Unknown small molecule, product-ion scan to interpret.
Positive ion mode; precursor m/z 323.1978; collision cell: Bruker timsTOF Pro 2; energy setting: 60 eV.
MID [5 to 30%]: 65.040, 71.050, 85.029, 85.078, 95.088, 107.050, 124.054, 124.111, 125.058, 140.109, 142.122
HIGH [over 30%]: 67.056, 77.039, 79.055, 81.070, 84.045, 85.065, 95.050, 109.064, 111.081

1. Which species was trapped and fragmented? [M+H]+
2. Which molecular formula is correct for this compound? C17H26N2O4
3. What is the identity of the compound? N-[2-methoxy-1-(5-methylfuran-2-yl)ethyl]-octahydro-2H-cyclopenta[b][1,4]oxazepine-5-carboxamide
4. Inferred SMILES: COCC(NC(=O)N1CCCOC2CCCC21)c1ccc(C)o1
